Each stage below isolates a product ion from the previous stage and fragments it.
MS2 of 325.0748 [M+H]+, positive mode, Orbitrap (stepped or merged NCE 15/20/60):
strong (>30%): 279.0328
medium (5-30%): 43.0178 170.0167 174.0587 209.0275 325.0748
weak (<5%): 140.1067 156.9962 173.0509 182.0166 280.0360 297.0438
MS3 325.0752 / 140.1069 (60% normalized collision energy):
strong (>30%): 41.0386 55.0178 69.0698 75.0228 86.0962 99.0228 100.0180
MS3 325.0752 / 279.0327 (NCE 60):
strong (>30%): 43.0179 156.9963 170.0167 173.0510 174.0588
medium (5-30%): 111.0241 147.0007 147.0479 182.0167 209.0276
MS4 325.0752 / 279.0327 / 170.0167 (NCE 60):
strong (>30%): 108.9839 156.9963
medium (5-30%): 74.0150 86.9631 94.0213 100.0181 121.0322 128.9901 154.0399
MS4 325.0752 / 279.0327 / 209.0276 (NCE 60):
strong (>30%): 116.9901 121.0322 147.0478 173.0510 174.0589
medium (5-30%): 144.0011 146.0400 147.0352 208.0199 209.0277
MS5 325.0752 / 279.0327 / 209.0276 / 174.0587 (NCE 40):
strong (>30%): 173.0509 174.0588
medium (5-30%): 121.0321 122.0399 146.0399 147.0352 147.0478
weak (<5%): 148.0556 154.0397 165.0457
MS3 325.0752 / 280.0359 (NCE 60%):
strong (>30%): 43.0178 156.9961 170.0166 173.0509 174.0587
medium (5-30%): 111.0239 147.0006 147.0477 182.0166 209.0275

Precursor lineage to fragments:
C15H15ClFN2O3+, minus C2H6O gives C13H9ClFN2O2+, minus C3H2O2 gives C10H7ClFN2+, minus Cl gives C10H7FN2+
FORMULA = C15H14ClFN2O3
SMILES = O=C(OCC)c1nn(-c2ccc(F)cc2Cl)c(C)c1C(C)=O
